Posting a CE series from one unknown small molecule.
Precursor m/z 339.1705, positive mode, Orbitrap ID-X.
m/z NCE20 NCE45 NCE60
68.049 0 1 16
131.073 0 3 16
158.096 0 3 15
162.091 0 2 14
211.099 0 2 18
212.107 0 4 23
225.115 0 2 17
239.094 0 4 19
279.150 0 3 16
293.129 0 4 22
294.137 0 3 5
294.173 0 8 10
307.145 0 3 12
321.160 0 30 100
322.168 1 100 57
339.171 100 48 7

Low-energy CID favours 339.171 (C20H23N2O3+), whereas high-energy CID favours 321.160 (C20H21N2O2+).
1. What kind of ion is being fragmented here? [M+H]+
2. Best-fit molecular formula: C20H22N2O3
3. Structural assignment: C1=CC[N+]2([O-])CCC3c4ccc(OC)cc4N4C(=O)CC15CCC3C452
